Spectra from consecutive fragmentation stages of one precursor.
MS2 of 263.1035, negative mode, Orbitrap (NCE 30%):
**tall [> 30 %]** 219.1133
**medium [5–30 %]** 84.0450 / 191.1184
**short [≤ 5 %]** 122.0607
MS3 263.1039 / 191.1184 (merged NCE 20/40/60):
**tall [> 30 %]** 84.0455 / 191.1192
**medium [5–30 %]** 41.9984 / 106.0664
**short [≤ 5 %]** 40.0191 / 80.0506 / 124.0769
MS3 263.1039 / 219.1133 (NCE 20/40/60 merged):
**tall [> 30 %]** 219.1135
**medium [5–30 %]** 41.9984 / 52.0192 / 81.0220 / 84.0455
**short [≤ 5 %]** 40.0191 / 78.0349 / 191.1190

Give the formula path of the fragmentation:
C13H15N2O4-, minus C2O3 gives C11H15N2O-
C13H15N2O4-, minus CO2 gives C12H15N2O2-
Q: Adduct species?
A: [M-H]-
Q: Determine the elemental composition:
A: C13H16N2O4
Q: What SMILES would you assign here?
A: C1C(c2ocnc2C(=O)O)CCCN1C(=O)C1CC1
